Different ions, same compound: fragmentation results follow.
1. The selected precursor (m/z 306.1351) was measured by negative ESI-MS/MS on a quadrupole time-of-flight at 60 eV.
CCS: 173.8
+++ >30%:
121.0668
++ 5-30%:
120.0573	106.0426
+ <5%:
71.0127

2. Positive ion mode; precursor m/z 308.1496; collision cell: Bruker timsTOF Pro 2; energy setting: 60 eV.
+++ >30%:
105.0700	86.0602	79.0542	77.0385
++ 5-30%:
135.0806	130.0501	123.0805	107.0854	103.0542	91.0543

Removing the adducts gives 307.1424 from 306.1351 as [M-H]-, 307.1423 from 308.1496 as [M+H]+.
Write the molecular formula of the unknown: C16H21NO5. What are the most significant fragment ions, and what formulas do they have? from the [M+H]+ precursor, 105.0700 C8H9+, 103.0542 C8H7+, 86.0602 C4H8NO+, 79.0542 C6H7+, 77.0385 C6H5+. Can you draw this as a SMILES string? Cc1cc(C)cc(OCCC(=O)N2CCOCC2C(=O)O)c1.
